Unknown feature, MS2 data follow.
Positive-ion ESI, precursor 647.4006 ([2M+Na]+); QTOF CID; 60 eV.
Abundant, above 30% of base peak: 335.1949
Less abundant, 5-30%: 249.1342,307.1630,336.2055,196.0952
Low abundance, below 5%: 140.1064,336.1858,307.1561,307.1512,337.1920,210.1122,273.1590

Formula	C16H28N2O4
Groups	amide; alcohol; tertiary amine; piperidine; morpholine
Smiles	O=C(N1CCCC(OCCO)C1)C1(N2CCOCC2)CCC1
Name	2-({1-[1-(morpholin-4-yl)cyclobutanecarbonyl]piperidin-3-yl}oxy)ethan-1-ol
